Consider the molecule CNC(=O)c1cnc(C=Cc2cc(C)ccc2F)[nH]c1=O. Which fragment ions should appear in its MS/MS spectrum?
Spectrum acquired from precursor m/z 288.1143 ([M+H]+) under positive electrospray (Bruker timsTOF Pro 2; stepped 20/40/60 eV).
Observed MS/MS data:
{"data": [[288.115, 61, "C15H15FN3O2+"], [270.104, 20, "C15H13FN3O+"], [257.072, 100, "C14H10FN2O2+"], [185.073, 5], [162.072, 28], [161.066, 3], [142.066, 14], [135.061, 12, "C9H8F+"], [133.046, 3, "C9H6F+"], [127.051, 3], [116.051, 3], [115.055, 17], [109.041, 19], [96.009, 4], [82.029, 26], [68.998, 25]]}
